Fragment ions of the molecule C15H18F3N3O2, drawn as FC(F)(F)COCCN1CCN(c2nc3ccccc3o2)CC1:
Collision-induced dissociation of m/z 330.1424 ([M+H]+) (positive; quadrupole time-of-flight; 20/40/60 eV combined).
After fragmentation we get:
ms2:
  - [70.066, 2]
  - [91.055, 2]
  - [93.034, 2]
  - [120.045, 4]
  - [127.037, 7]
  - [134.058, 7]
  - [135.057, 3]
  - [161.071, 33]
  - [170.079, 10]
  - [187.087, 3]
  - [196.095, 6]
  - [197.091, 3]
  - [330.143, 100]
